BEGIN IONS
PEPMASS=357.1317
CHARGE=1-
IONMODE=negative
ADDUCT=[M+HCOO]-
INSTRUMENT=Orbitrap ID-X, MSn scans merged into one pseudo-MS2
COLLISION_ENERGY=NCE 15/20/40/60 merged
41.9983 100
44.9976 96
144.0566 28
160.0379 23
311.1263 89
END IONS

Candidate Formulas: C15H16N6O2 (+0.1 ppm), C11H21FN2O7 (+0.7 ppm), C13H25ClO6 (-1.5 ppm), C10H16F4N6O (+4.2 ppm); 22 CHNOPSFCl formulas within 5 ppm
Formula: C15H16N6O2
Fragments: 311.1263 C15H15N6O2-, 144.0566 C8H6N3-, 41.9983 CNO-
Diagnostic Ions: 41.9983 = cyanate
Smiles: O=C1NCCN1C(=O)N1CC(n2cc(-c3ccccc3)nn2)C1
